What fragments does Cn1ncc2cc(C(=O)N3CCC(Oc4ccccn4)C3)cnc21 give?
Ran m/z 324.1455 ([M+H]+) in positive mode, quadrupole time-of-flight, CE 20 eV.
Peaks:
[324.1462, 32] C17H18N5O2+,[229.1094, 81] C12H13N4O+,[160.0511, 100] C8H6N3O+,[148.0762, 2] C9H10NO+,[96.0450, 6] C5H6NO+
CCS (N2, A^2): 175.0
